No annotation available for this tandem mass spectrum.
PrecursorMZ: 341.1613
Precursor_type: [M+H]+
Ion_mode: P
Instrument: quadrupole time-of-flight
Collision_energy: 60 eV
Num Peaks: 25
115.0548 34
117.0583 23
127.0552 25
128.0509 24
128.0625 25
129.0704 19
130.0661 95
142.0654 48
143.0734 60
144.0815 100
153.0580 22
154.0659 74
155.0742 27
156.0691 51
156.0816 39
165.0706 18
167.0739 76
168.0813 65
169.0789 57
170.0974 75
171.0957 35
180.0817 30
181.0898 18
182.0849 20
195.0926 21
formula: C18H20N4O3
smiles: O=C(c1cn(C2COCC2O)nn1)N1CC2(CCC2)c2ccccc21
